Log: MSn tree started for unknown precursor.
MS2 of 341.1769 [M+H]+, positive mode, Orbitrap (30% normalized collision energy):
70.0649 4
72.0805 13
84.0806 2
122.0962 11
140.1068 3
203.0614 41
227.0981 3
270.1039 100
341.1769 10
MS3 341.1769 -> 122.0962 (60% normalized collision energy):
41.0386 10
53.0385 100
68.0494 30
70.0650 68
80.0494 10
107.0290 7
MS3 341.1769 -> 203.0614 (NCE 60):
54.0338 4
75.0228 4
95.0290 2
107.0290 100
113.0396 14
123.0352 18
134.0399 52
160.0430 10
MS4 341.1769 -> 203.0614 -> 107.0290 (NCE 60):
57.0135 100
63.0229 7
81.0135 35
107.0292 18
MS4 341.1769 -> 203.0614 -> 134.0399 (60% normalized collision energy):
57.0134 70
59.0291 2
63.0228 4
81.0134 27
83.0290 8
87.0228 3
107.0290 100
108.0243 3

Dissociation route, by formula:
C19H22FN4O+ -(C11H10FN3O)-> C8H12N+
C19H22FN4O+ -(C8H14N2)-> C11H8FN2O+
Q: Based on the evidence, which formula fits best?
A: C19H21FN4O
Q: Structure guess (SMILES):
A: Cn1nc(-c2ccc(F)cc2)cc1C(=O)NCC#CCN1CCCC1
